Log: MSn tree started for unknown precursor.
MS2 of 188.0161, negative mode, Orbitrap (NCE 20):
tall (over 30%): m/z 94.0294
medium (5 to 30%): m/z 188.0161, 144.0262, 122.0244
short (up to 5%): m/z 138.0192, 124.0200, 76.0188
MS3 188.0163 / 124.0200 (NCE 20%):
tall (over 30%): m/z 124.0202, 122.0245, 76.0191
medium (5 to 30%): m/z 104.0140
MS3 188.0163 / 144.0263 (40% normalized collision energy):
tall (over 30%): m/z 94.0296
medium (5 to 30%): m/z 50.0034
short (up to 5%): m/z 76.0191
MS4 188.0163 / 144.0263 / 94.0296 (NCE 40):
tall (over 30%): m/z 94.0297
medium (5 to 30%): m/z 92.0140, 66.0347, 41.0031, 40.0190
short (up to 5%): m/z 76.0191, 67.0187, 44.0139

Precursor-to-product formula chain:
C7H4F2NO3-, minus CHFO2 gives C6H3FNO-
C7H4F2NO3-, minus CO2 gives C6H4F2NO-, minus CF2 gives C5H4NO-
Fragmented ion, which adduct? [M-H]-
Molecular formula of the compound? C7H5F2NO3
Which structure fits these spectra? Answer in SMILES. O=C(O)c1cccc(OC(F)F)n1
Assigned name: 6-(Difluoromethoxy)picolinic acid
